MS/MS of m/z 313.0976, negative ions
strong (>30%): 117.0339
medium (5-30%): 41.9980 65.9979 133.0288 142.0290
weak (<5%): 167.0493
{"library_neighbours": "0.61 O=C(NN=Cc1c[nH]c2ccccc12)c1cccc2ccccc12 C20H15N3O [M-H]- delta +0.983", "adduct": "[M-H]-", "formula": "C20H14N2O2", "smiles": "O=C(NN=Cc1cccc2ccccc12)c1cc2ccccc2o1", "name": "N'-(1-naphthylmethylene)-1-benzofuran-2-carbohydrazide", "instrument": "Orbitrap ID-X", "collision_energy": "60% (normalized)"}
